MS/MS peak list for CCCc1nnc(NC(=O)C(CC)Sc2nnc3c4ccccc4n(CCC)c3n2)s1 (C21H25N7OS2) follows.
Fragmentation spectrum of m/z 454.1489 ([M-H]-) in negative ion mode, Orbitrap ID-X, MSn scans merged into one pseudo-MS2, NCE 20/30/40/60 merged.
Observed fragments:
Intense, over 30%: [180.0434 [C10H4N4-] / 251.1037 / 352.1329]
Moderate, 5 to 30%: [57.9753 / 172.0092 / 173.0169 / 181.0512 [C10H5N4-] / 243.0696 [C12H11N4S-]]
Faint, up to 5%: [159.0046 / 193.0512 [C11H5N4-] / 209.0571 / 223.0977]
